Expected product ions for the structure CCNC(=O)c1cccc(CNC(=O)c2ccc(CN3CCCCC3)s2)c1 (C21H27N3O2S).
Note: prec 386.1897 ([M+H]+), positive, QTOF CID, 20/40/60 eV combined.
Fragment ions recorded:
84.0808:0.033 C5H10N+
97.0110:0.487 C5H5S+
99.0070:0.025
119.0496:0.031 C8H7O+
125.0061:0.487 C6H5OS+
127.0024:0.027
132.0449:0.053 C8H6NO+
177.1027:0.134 C10H13N2O+
185.0426:0.020
187.0582:0.028
213.0374:0.024 C13H9OS+
258.0589:1.000 C14H12NO2S+
260.0571:0.071
301.1008:0.103 C16H17N2O2S+
386.1904:0.544 C21H28N3O2S+
CCS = 188.2
